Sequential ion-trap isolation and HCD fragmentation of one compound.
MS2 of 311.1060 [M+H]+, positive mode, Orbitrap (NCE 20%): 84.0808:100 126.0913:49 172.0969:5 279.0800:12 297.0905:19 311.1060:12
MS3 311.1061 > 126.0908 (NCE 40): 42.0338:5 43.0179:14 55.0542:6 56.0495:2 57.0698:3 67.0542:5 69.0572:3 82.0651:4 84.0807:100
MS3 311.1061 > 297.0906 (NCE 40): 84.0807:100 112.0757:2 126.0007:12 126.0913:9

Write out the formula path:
C14H19N2O4S+ -(C7H7NO3S)-> C7H12NO+
C14H19N2O4S+ -(CH2)-> C13H17N2O4S+
State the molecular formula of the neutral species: C14H18N2O4S. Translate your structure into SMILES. COC(=O)c1csc(NC(=O)C2(C)CCN(C(C)=O)C2)c1.
